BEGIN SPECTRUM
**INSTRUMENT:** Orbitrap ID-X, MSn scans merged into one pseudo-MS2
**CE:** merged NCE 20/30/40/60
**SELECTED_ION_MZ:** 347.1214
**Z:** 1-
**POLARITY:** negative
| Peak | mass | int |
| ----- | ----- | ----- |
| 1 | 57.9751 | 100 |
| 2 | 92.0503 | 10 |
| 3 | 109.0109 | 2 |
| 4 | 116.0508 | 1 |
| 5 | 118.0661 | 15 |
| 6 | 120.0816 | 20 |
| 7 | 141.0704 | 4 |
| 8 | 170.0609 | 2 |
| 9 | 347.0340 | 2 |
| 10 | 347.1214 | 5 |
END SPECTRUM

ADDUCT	[M-H]-
CANDIDATE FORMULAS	C23H21ClO (+1.7 ppm), C21H20N2OS (-2.8 ppm), C13H22ClFN6S (-3.6 ppm), C21H17FN2O2 (+3.6 ppm); 43 CHNOPSFCl formulas within 5 ppm
FORMULA	C21H20N2OS
GROUPS	amide, aniline nitrogen, benzene ring
SMILES	CCN(C(=S)NC(=O)Cc1cccc2ccccc12)c1ccccc1
